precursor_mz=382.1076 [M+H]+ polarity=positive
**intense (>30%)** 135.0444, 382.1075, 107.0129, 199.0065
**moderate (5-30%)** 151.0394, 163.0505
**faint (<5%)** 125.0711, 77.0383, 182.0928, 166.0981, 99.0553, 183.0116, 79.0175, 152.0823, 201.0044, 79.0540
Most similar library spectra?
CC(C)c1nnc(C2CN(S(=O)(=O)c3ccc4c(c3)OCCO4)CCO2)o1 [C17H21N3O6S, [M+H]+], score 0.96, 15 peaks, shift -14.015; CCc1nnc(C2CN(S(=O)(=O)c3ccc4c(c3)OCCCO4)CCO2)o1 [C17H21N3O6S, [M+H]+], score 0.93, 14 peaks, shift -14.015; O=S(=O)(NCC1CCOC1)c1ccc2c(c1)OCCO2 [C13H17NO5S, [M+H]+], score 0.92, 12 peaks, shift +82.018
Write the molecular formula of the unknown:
C16H19N3O6S
Ion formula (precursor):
C16H20N3O6S+
Which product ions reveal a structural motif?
77.0383 = phenyl
Top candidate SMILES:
CCc1nnc(C2CN(S(=O)(=O)c3ccc4c(c3)OCCO4)CCO2)o1
Instrument:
Bruker timsTOF Pro 2
Which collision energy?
20/40/60 eV combined
Collision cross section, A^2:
186.1
